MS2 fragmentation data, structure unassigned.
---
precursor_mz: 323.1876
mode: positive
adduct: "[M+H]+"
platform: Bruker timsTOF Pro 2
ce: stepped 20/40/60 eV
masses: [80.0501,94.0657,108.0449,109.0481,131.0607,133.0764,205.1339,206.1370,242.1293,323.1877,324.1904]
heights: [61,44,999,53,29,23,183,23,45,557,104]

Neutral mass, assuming [M+H]+: 323.1876 - 1.0073 = 322.1803 Da.
Formula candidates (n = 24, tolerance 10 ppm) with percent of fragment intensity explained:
C16H23FN4O2 -0.6 ppm, 82%
C17H27N2O2P -2.1 ppm, 86%
C18H27ClN2O -2.7 ppm, 82%
C19H22N4O +3.0 ppm, 85%
C16H26N4OS -7.5 ppm, 82%
Rather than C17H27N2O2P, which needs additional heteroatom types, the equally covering C19H22N4O is selected (+3.0 ppm, RDBE 11).
Annotated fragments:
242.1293 C14H16N3O+, loss of C5H7N
205.1339 C12H17N2O+, loss of C7H6N2
108.0449 C6H6NO+, loss of C13H17N3
94.0657 C6H8N+, loss of C13H15N3O
80.0501 C5H6N+, loss of C14H17N3O
Assign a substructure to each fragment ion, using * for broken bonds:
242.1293 *C(=O)N1CCCC(Cn2cnc3ccccc32)C1
205.1339 *CC1CCCN(C(=O)c2cccn2C)C1
108.0449 *C(=O)c1cccn1C
94.0657 *CC1CCCN(*)C1
Answer: C19H22N4O, n1(C)cccc1C(=O)N1CCCC(Cn2cnc3ccccc32)C1
